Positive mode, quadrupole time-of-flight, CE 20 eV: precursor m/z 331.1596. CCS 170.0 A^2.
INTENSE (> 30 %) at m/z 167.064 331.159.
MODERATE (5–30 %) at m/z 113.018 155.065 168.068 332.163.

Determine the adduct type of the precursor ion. [M+H]+
Top-ranked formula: C17H22N4OS
Product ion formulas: 167.064 C8H11N2S+; 155.065 C7H11N2S+; 113.018 C4H5N2S+
Elucidated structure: CNC(=O)Cc1ccc(NC2CCN(c3nccs3)CC2)cc1
